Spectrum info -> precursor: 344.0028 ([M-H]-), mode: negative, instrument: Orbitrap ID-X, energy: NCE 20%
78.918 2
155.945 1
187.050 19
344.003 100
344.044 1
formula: C15H12BrN3O2
smiles: O=C1CCc2cc(NC(=O)c3cncc(Br)c3)ccc2N1
name: 5-BROMO-N-(2-OXO-1,2,3,4-TETRAHYDROQUINOLIN-6-YL)PYRIDINE-3-CARBOXAMIDE
